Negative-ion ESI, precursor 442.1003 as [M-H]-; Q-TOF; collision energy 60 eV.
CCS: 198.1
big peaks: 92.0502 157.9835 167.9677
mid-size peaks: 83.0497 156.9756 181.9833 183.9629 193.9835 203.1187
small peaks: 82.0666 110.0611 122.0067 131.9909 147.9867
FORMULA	C22H22ClN3O3S
SMILES	O=C(Nc1ccccc1)C1CCCN(C(=O)CC2Sc3ccc(Cl)cc3NC2=O)C1
